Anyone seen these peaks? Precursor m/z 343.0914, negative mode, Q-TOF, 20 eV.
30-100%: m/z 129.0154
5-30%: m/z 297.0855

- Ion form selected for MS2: [M+HCOO]-
- Possible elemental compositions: C14H13F3N2O2 (+1.0 ppm), C11H14F4N2O3 (-2.9 ppm), C16H20ClFS (-8.8 ppm); 46 CHNOPSFCl formulas within 10 ppm
- what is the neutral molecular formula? C14H13F3N2O2
- Exercise: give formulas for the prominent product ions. 297.0855 C14H12F3N2O2-; 129.0154 C6H3F2O-
- SMILES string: OC(CNc1cccc(F)n1)COc1ccc(F)c(F)c1
